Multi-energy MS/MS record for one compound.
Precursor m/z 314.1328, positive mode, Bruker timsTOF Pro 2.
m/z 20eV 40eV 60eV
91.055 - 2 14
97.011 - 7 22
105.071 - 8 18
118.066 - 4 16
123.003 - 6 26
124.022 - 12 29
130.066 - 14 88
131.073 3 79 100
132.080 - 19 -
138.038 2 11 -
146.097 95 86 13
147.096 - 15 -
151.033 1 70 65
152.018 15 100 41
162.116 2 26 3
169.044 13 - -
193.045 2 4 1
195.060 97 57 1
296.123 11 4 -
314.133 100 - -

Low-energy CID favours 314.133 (C17H20N3OS+), whereas high-energy CID favours 131.073 (C9H9N+).
{"adduct": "[M+H]+", "fragments": "296.123 C17H18N3S+, 195.060 C9H11N2OS+, 169.044 C7H9N2OS+, 162.116 C10H14N2+, 152.018 C7H6NOS+, 151.033 C7H7N2S+, 146.097 C10H12N+, 131.073 C9H9N+", "formula": "C17H19N3OS", "name": "4-(2-cyclopropyl-1,3-thiazole-4-carbonyl)-1-methyl-2,3,4,5-tetrahydro-1H-1,4-benzodiazepine", "smiles": "CN1CCN(C(=O)c2csc(C3CC3)n2)Cc2ccccc21"}
